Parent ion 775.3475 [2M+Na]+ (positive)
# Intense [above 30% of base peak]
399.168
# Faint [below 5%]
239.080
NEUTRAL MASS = 376.1787
FORMULA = C23H24N2O3
PRECURSOR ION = C46H48N4NaO6+
FRAGMENTS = 399.168 C23H24N2NaO3+; 239.080 C12H12N2NaO2+
SMILES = Cc1ccc2c(CC(=O)Nc3cccc(CN4CCCC4=O)c3)coc2c1C
INSTRUMENT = Bruker timsTOF Pro 2
COLLISION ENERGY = 60 eV
CCS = 273.1
